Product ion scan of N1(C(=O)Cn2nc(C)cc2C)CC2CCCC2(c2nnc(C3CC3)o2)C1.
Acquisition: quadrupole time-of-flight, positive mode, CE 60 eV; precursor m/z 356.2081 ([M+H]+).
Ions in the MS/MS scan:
large, over 30%: 109.076 [C6H9N2+]
medium, 5 to 30%: 68.050 [C4H6N+],79.054 [C6H7+],82.065,122.097 [C8H12N+]
small, up to 5%: 77.039,80.050 [C5H6N+],81.070 [C6H9+],92.050 [C6H6N+],137.071 [C7H9N2O+],177.103 [C10H13N2O+],191.118 [C11H15N2O+]
CCS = 182.4
